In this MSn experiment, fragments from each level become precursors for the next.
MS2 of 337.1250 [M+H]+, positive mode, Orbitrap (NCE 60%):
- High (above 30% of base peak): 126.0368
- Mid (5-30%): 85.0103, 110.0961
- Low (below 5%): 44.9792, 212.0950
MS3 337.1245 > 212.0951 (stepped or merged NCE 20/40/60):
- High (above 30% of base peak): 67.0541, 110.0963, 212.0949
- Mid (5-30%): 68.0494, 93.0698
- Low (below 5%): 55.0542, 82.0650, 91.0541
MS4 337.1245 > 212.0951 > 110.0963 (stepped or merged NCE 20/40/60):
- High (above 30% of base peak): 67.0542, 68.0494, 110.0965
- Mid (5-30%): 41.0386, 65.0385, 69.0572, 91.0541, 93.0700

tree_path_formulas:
C16H22ClN4S+ -(C6H7NS)-> C10H15ClN3+ -(C3H3ClN2)-> C7H12N+
Empirical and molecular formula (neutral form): C16H21ClN4S. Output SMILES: Cc1nc(C)c(CN2C3CCC2CC(n2cc(Cl)cn2)C3)s1.
